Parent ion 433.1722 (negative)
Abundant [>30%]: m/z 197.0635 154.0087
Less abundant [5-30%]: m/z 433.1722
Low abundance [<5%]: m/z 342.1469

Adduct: [M-H]-
Neutral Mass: 434.1788
Candidate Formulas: C14H27N8O6P (+0.8 ppm), C22H33Cl2FO3 (+0.9 ppm), C21H27FN4O3S (+1.6 ppm); 92 CHNOPSFCl formulas within 5 ppm
Formula: C21H27FN4O3S
Fragments: 197.0635 C10H13O2S-
Smiles: CC(C)S(=O)(=O)c1ccc(CC(=O)NCC2CCN(c3ncc(F)cn3)CC2)cc1
Instrument: Orbitrap ID-X
Collision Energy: NCE 30%
